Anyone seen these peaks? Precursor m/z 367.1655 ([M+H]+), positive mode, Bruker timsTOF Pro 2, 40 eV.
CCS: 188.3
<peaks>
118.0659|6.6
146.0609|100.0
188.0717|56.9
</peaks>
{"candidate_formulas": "C21H22N2O4 (+0.7 ppm), C18H23FN2O5 (-2.4 ppm), C22H18N6 (-2.9 ppm), C14H22ClF3N6 (+9.7 ppm); 81 CHNOPSFCl formulas within 10 ppm", "formula": "C21H22N2O4", "precursor_ion": "C21H23N2O4+", "smiles": "CC(=O)N1CCc2cc(C(=O)N(CCc3ccccc3)CC(=O)O)ccc21", "name": "2-[1-(1-acetyl-2,3-dihydro-1H-indol-5-yl)-N-(2-phenylethyl)formamido]acetic acid"}
